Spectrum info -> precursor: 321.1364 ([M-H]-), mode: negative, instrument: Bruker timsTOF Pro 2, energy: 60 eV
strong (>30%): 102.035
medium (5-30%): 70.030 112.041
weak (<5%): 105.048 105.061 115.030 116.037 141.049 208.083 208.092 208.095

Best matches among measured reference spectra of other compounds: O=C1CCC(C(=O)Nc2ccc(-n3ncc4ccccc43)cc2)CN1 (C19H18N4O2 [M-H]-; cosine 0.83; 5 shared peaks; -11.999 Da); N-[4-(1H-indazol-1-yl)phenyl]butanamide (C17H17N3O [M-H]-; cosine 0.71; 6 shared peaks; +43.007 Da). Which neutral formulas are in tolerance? C15H27FO2S2 (+0.1 ppm), C18H18N4O2 (+2.2 ppm), C10H22F4N4OS (-4.2 ppm), C10H23ClN8S (-5.6 ppm), C12H23ClN4O4 (+9.0 ppm); 39 CHNOPSFCl formulas within 10 ppm. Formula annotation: C18H18N4O2. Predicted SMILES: NC(=O)CCCC(=O)Nc1ccc(-n2ncc3ccccc32)cc1.
